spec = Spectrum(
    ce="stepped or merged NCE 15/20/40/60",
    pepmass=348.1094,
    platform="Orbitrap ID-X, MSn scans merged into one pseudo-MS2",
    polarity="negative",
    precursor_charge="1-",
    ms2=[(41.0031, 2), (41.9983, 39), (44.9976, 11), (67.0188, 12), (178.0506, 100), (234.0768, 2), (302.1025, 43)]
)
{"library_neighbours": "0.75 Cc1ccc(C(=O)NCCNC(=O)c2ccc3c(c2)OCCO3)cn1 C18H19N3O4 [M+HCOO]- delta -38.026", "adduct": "[M+HCOO]-", "candidate_formulas": "C16H17NO5 (+1.7 ppm), C9H14F5N5O (-2.2 ppm), C14H19F2NO2S (+2.4 ppm); 18 CHNOPSFCl formulas within 5 ppm", "formula": "C16H17NO5", "smiles": "COC(=O)c1ccc(C(=O)NCCC(O)c2ccco2)cc1"}
